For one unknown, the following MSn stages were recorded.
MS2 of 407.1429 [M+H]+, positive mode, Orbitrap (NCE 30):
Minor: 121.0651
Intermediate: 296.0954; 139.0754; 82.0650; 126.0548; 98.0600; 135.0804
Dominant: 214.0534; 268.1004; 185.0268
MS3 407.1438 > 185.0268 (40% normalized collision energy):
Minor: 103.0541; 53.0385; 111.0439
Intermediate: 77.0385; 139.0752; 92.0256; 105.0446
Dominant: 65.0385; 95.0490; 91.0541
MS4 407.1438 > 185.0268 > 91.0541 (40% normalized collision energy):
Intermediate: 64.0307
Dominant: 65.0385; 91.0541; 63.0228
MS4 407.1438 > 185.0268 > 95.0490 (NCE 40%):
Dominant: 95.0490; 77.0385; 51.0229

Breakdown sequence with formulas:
C20H24FN2O4S+ -(C12H15FN2O)-> C8H9O3S+ -(CH2O3S)-> C7H7+
C20H24FN2O4S+ -(C12H15FN2O)-> C8H9O3S+ -(C2H2O2S)-> C6H7O+
Formula	C20H23FN2O4S
Smiles	CCOc1cccc(S(=O)(=O)N2CCC(C(=O)Nc3ccc(F)cc3)CC2)c1
